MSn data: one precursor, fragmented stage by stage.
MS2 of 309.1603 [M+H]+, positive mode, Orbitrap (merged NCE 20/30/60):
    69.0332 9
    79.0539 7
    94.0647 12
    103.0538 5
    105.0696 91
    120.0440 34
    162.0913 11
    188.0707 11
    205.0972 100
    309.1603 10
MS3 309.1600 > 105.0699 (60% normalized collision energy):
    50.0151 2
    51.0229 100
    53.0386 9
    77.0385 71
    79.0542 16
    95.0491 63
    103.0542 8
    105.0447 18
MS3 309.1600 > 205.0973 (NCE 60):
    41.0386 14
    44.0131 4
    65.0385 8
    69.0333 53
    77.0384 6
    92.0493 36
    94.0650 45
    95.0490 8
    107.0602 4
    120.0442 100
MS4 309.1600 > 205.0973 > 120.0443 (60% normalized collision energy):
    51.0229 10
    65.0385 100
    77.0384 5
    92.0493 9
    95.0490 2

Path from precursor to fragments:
C19H21N2O2+ -(C11H12N2O2)-> C8H9+
C19H21N2O2+ -(C8H8)-> C11H13N2O2+ -(C4H7NO)-> C7H6NO+
{"formula": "C19H20N2O2", "smiles": "CC(NC(=O)c1ccc(NC(=O)C2CC2)cc1)c1ccccc1"}
